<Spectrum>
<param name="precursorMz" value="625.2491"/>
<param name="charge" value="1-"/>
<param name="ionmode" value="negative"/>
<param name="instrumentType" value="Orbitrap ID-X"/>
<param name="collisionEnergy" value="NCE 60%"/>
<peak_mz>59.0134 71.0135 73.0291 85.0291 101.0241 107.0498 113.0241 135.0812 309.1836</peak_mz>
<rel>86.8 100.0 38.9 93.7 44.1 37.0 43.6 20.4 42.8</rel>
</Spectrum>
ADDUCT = [M+HCOO]-
CANDIDATE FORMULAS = C29H40O12 (-1.9 ppm), C22H39F2N8O4PS (-2.0 ppm), C20H40Cl2F6N6O2 (+2.6 ppm), C21H32F4N10O5 (+2.7 ppm), C32H41ClF3O2P (+4.2 ppm); 255 CHNOPSFCl formulas within 5 ppm
FORMULA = C29H40O12
FRAGMENTS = 113.0241 C5H5O3-, 101.0241 C4H5O3-, 85.0291 C4H5O2-, 71.0135 C3H3O2-, 59.0134 C2H3O2-
CLASS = Steroids and steroid derivatives / Steroidal glycosides
SMILES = CC12CCC3C(CCC4(OC5OC(CO)C(O)C(O)C5O)C5OC5CCC34O)C1(O)CC(O)C2c1ccc(=O)oc1
